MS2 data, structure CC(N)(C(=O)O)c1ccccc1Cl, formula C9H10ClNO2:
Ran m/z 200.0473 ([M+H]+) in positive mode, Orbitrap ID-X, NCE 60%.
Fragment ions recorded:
mass: 42.034 43.018 51.023 65.038 75.023 77.038 91.054 95.049 101.038 102.046 103.054 113.015 119.049 120.057 137.015 147.044 148.052
Height: 0.035 0.401 0.025 0.034 0.072 0.084 0.367 0.236 0.112 0.959 0.047 0.054 0.268 0.035 1.000 0.036 0.032
annotation: [C2H4N+] [C2H3O+] - - [C6H3+] [C6H5+] - - [C8H5+] [C8H6+] [C8H7+] [C6H6Cl+] [C8H7O+] - [C8H6Cl+] [C9H7O2+] -
